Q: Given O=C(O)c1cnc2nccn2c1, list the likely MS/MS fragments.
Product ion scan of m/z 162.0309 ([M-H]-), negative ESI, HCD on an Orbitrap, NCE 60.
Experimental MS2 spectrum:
TALL [30-100%] | 92.0249
MEDIUM [5-30%] | 40.0188, 118.0406 [C6H4N3-]
SHORT [0-5%] | 65.0139, 91.0296
